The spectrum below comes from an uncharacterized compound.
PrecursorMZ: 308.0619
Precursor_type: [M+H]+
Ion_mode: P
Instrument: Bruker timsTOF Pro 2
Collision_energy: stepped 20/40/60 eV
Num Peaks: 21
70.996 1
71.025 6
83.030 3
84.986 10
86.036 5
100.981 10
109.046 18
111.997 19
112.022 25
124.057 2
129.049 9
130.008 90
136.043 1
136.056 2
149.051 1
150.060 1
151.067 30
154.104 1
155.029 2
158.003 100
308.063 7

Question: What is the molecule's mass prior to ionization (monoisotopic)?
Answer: 307.0539
Question: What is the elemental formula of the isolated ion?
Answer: C12H11FN5O2S+
Question: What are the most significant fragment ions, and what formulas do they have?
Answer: 151.067 C8H8FN2+; 109.046 C7H6F+; 100.981 C2HN2OS+; 84.986 C2HN2S+; 71.025 C2H3N2O+
Question: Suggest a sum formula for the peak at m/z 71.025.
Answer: C2H3N2O+
Question: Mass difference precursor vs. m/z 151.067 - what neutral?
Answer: C4H3N3O2S
Question: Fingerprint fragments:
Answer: 109.046 = fluorobenzyl
Question: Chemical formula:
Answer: C12H10FN5O2S
Question: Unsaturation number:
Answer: 10
Question: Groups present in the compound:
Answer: thioether; benzene ring; aryl fluoride
Question: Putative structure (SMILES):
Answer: Cc1cc(-c2noc(CSc3nnc(O)[nH]3)n2)ccc1F
Question: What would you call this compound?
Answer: 5-({[3-(4-fluoro-3-methylphenyl)-1,2,4-oxadiazol-5-yl]methyl}sulfanyl)-4H-1,2,4-triazol-3-ol
